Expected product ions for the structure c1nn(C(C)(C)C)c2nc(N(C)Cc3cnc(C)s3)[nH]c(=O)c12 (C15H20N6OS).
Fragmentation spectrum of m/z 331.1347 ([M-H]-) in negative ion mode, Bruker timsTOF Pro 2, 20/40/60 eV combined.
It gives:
strong (>30%): 331.135 [C15H19N6OS-]
medium (5-30%): 232.120 [C11H14N5O-] 220.121 [C10H14N5O-] 164.058 [C6H6N5O-] 163.050 [C6H5N5O-] 133.016 [C5HN4O-]
weak (<5%): 297.148 244.120 241.083 229.097 218.014 135.031 [C5H3N4O-]
Ion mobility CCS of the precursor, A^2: 181.8
